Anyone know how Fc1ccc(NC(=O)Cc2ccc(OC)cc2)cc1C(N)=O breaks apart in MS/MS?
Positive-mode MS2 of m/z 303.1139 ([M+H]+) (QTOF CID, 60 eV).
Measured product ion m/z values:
121.065  100; 112.056  5; 110.041  11; 106.042  6; 95.029  6;
92.049  3; 91.055  25; 83.029  12; 78.046  23; 77.039  26
Collision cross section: 175.1
